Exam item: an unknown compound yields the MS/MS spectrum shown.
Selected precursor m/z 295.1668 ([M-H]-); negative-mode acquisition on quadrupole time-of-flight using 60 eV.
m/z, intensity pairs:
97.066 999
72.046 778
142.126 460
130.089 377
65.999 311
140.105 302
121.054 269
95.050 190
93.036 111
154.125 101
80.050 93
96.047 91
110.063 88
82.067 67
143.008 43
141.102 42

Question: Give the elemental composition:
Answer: C15H24N2O4
Question: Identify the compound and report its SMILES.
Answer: N(C(=O)C(C)Cc1c(C)noc1C)C(C(=O)O)C(C)CC
